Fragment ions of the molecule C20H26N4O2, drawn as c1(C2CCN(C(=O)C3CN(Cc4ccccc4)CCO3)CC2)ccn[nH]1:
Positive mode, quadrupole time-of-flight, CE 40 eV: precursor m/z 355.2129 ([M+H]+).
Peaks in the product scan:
strong (>30%): 91.055
medium (5-30%): 135.093 150.104 152.119 176.108 178.099 206.129 355.214
weak (<5%): 236.163 242.166
CCS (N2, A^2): 188.7
